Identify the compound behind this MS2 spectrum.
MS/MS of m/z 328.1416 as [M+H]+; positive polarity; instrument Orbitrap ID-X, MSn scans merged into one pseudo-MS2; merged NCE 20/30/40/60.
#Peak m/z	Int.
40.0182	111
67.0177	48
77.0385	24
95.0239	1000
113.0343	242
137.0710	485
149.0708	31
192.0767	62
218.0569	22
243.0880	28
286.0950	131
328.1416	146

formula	C16H17N5O3
smiles	COc1cccc(-c2nnc(NC(=O)c3ccnn3C(C)C)o2)c1
